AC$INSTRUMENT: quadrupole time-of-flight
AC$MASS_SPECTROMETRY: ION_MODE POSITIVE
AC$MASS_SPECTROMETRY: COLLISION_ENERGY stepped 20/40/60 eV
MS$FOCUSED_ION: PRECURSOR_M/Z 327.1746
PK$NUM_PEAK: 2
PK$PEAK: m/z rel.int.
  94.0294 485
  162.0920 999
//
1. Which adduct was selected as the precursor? [M+H]+
2. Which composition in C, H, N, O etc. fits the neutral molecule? C16H26N2O3S
3. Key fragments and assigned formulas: 162.0920 C10H12NO+; 94.0294 C5H4NO+
4. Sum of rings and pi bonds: 5
5. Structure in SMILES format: CCN(C(=O)c1cccn1C1CCCC1)C(C)CS(C)(=O)=O
6. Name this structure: 1-cyclopentyl-N-ethyl-N-(1-methanesulfonylpropan-2-yl)-1H-pyrrole-2-carboxamide
